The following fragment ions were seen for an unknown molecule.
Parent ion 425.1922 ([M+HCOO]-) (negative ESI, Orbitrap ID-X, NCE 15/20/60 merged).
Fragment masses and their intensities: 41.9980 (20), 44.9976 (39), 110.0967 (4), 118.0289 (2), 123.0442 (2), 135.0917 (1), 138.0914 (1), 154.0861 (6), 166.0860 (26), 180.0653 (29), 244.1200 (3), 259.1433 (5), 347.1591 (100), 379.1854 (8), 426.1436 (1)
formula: C19H28N2O6
smiles: COC(=O)C(CC(C)C)NC(=O)CCNC(=O)c1ccc(OC)c(OC)c1
